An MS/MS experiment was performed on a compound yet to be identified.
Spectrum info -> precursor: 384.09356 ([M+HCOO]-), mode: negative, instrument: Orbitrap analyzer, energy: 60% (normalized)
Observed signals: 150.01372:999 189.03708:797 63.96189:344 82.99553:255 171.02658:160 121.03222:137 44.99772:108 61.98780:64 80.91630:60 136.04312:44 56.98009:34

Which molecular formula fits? C16H21NO3S2. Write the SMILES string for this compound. CC(C)CS(=O)(=O)NCc1ccc(C(O)c2ccccc2)s1. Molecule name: N-({5-[hydroxy(phenyl)methyl]thiophen-2-yl}methyl)-2-methylpropane-1-sulfonamide.
